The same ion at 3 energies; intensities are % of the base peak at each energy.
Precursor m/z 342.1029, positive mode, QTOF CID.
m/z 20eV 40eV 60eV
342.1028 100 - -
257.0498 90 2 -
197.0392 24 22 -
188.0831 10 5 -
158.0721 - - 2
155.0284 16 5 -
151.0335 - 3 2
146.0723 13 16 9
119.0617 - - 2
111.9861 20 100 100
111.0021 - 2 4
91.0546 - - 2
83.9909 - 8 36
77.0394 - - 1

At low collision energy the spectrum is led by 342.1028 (C16H16N5O2S+); at high energy, 111.9861 (C4H2NOS+) takes over.
adduct	[M+H]+
fragments	155.0284 C6H7N2OS+, 146.0723 C8H8N3+, 111.9861 C4H2NOS+, 83.9909 C3H2NS+
formula	C16H15N5O2S
smiles	O=C(c1ccsn1)N1CCOCC1c1ncnn1-c1ccccc1
